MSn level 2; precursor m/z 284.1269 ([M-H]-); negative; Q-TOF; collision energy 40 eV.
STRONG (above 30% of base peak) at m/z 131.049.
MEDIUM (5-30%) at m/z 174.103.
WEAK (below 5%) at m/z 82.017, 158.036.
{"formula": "C13H15N7O", "smiles": "CC(C)n1cc2cc(NC(=O)Cn3cnnn3)ccc2n1"}
